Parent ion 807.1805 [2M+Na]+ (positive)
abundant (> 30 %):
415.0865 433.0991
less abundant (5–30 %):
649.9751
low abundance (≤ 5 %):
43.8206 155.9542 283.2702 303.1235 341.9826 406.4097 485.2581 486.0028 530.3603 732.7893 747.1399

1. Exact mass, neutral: 392.0961
2. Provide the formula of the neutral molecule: C19H21ClN2O3S
3. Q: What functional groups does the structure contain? amide; sulfonamide; benzene ring; piperidine; aryl chloride
4. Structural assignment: Cc1ccccc1C1CCN(C(=O)c2ccc(S(N)(=O)=O)c(Cl)c2)CC1
5. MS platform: Bruker timsTOF Pro 2
6. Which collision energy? 20 eV
7. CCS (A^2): 289.4
